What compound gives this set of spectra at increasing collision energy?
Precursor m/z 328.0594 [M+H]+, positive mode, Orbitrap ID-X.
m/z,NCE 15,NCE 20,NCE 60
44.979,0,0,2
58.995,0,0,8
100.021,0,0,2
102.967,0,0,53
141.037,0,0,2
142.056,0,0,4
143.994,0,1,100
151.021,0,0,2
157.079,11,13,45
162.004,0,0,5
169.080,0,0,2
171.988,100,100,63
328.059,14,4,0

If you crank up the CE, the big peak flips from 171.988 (C6H6NOS2+) to 143.994 (C5H6NS2+).
fragments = 171.988 C6H6NOS2+; 157.079 C7H13N2S+; 143.994 C5H6NS2+
formula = C13H17N3OS3
smiles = Cc1csc(SCC(=O)Nc2nc(C(C)(C)C)cs2)n1
name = N-(4-tert-butyl-1,3-thiazol-2-yl)-2-[(4-methyl-1,3-thiazol-2-yl)sulfanyl]acetamide
